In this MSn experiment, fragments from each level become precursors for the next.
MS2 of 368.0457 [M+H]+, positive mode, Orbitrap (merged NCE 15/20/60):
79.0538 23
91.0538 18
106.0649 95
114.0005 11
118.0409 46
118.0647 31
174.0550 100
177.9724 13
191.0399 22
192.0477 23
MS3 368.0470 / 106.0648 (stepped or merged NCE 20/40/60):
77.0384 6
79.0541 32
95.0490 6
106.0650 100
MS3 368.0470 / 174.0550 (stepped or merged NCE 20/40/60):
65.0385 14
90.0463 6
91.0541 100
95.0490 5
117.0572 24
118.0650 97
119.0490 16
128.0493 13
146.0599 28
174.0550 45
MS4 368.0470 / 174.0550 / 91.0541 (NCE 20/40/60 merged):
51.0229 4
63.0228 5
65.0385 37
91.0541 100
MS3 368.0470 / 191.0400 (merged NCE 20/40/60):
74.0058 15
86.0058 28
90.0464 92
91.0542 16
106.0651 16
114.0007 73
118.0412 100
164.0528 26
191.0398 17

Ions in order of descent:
C15H15ClN3O4S+, minus C8H7ClN2O4S gives C7H8N+
C15H15ClN3O4S+, minus C5H7ClN2O2S gives C10H8NO2+, minus C3HNO2 gives C7H7+
Which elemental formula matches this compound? C15H14ClN3O4S
Compound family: Carboxylic acids and derivatives / Amino acids, peptides, and analogues
SMILES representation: NC(C(=O)NC1C(=O)N2C(C(=O)O)=C(Cl)CSC12)c1ccccc1
What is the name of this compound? cefaclor
